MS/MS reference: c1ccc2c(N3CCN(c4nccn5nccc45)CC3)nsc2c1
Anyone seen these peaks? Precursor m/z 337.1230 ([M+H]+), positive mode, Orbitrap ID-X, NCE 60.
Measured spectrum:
> 30 %: 161.0821 [C8H9N4+] 177.0483 [C9H9N2S+]. 5–30 %: 132.0554 [C7H6N3+] 134.0710 136.0214 [C7H6NS+] 187.0981 [C10H11N4+]. ≤ 5 %: 93.0443 107.0601 109.0103 144.0555 [C8H6N3+] 150.0371 152.0163.
